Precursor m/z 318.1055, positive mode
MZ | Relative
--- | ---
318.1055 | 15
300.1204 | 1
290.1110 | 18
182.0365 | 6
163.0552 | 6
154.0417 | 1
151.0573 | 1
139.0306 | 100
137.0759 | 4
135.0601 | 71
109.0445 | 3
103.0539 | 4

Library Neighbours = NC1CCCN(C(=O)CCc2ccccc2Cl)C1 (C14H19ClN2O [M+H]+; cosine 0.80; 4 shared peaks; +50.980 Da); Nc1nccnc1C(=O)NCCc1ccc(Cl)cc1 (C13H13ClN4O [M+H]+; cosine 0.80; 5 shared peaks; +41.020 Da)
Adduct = [M+H]+
Neutral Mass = 317.0983
Candidate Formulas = C18H17ClFNO (-0.1 ppm), C19H15N3S (-1.4 ppm), C7H15F3N7O2P (+1.7 ppm), C8H20FN5O3S2 (-3.0 ppm); 27 CHNOPSFCl formulas within 5 ppm
Formula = C18H17ClFNO
Smiles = O=C(NCCc1ccc(Cl)cc1)C1(c2ccc(F)cc2)CC1
Instrument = Orbitrap ID-X
Collision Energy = NCE 30%
